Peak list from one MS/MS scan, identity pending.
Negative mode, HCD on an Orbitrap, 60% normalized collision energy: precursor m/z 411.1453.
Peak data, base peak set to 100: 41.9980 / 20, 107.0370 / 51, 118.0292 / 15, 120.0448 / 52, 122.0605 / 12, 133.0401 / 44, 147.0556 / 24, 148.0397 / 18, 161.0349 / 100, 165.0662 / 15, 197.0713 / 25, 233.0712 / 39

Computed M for [M-H]-: 411.1453 + 1.0073 = 412.1526
85 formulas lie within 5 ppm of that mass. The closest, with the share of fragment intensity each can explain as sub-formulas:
C18H21N8O2P +0.2 ppm, 100%
C19H21ClN8O -0.3 ppm, 100%
C14H18F2N10O3 -1.4 ppm, 100%
C17H17FN10O2 +1.4 ppm, 100%
C24H20N4O3 -2.3 ppm, 100%
Tied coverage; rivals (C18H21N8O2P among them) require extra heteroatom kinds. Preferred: C24H20N4O3, -2.3 ppm, RDBE 17.
Assigned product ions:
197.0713 C12H9N2O-, loss of C12H10N2O2
165.0662 C8H9N2O2-, loss of C16H10N2O
161.0349 C8H5N2O2-, loss of C16H14N2O
148.0397 C8H6NO2-, loss of C16H13N3O
147.0556 C8H7N2O-, loss of C16H12N2O2
133.0401 C7H5N2O-, loss of C17H14N2O2
120.0448 C7H6NO-, loss of C17H13N3O2
118.0292 C7H4NO-, loss of C17H15N3O2
41.9980 CNO-, loss of C23H19N3O2; cyanate
Final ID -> O=C(CN1C(=O)c2cccnc2Oc2ccccc21)NCCc1c[nH]c2ccccc12 | C24H20N4O3
